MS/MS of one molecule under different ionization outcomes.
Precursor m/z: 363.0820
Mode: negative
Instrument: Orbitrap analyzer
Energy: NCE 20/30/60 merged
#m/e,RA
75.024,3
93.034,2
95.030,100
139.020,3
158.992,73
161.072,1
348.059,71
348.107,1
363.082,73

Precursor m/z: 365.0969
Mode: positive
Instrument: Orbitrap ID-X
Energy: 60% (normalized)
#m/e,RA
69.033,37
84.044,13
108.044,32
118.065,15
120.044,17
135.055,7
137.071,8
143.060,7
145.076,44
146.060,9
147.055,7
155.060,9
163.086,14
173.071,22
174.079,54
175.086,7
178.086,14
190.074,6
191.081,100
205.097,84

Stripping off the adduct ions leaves 364.0893 from 363.0820 as [M-H]-, 364.0896 from 365.0969 as [M+H]+.
{"formula": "C17H17FN2O4S", "fragments": "from the [M+H]+ precursor, 205.097 C11H13N2O2+; 191.081 C10H11N2O2+; 174.079 C10H10N2O+; 145.076 C9H9N2+; 69.033 C4H5O+", "smiles": "COc1ccc(NS(=O)(=O)c2ccccc2F)cc1N1CCCC1=O"}
